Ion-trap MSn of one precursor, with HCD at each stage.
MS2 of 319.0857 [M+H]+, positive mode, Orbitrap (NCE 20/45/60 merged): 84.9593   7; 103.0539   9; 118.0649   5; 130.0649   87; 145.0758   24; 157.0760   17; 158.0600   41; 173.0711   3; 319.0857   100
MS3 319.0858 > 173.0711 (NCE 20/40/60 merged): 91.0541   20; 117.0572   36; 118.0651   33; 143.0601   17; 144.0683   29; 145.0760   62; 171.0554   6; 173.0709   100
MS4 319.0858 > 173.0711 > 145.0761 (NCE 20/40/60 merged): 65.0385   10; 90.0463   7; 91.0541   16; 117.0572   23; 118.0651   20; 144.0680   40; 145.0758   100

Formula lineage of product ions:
C14H15N4O3S+ -(C4H6N2O2S)-> C10H9N2O+ -(CO)-> C9H9N2+
{"formula": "C14H14N4O3S", "smiles": "Cn1cc(S(=O)(=O)NCc2cccnc2-c2ccco2)cn1"}
